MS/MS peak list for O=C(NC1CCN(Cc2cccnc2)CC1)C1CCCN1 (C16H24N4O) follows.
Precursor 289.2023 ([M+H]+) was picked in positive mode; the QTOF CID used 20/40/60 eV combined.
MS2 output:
large, over 30%: 289.203 [C16H25N4O+]	121.077 [C7H9N2+]	70.065 [C4H8N+]	92.050 [C6H6N+]. medium, 5 to 30%: 115.087 [C5H11N2O+]	82.066 [C5H8N+]	94.066 [C6H8N+]	164.120 [C9H14N3+]	175.124 [C11H15N2+]	192.149 [C11H18N3+]. small, up to 5%: 99.092 [C5H11N2+]	81.046 [C4H5N2+]	119.062 [C7H7N2+].
Ion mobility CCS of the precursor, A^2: 169.0
